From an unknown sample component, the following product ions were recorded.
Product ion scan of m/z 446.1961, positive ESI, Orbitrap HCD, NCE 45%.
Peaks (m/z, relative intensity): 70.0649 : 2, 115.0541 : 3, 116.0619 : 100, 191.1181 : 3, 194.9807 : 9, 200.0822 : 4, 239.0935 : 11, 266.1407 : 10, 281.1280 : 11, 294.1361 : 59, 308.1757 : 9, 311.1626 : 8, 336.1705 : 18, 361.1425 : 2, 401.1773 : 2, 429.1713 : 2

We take [M+H]+, so the intact neutral weighs 446.1961 - 1.0073 = 445.1888 Da.
Mass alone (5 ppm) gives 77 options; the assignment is C20H27N7O3S, error -1.8 ppm, RDBE 11.
Interpretation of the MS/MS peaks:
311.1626 C16H19N6O+, loss of C4H9NO2S
294.1361 C16H16N5O+, loss of C4H12N2O2S
266.1407 C15H16N5+, loss of C5H12N2O3S
239.0935 C13H11N4O+, loss of C7H17N3O2S
116.0619 C9H8+, loss of C11H20N7O3S
115.0541 C9H7+, loss of C11H21N7O3S
On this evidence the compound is Cerdulatinib (C20H27N7O3S), SMILES CCS(=O)(=O)N1CCN(c2ccc(Nc3ncc(C(N)=O)c(NC4CC4)n3)cc2)CC1.
State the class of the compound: Organoheterocyclic compounds > Diazinanes > Piperazines
